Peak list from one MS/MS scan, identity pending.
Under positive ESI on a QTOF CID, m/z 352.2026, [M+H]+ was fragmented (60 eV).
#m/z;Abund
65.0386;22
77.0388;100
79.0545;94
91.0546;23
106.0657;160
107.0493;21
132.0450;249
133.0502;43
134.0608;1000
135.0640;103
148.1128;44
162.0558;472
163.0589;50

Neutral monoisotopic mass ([M+H]+): 352.2026 - 1.0073 = 351.1953 Da
Only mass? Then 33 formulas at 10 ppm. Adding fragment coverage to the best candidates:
C18H26FN3O3 -1.4 ppm, 92%
C21H25N3O2 +1.8 ppm, 92%
C19H30NO3P -2.9 ppm, 92%
C20H30ClNO2 -3.4 ppm, 92%
C18H29N3O2S -7.8 ppm, 92%
Coverage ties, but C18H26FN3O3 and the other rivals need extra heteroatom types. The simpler C21H25N3O2 is right (+1.8 ppm; RDBE 11).
Observed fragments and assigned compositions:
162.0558 C9H8NO2+, loss of C12H18N2
134.0608 C8H8NO+, loss of C13H18N2O
132.0450 C8H6NO+, loss of C13H20N2O
106.0657 C7H8N+, loss of C14H18N2O2
77.0388 C6H5+, loss of C15H21N3O2; phenyl
Candidate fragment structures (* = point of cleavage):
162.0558 *Cc1ccc2c(c1)NC(=O)CO2
Hence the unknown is Cc1ccc(C)c(N2CCN(Cc3ccc4c(c3)NC(=O)CO4)CC2)c1, corresponding to C21H25N3O2.
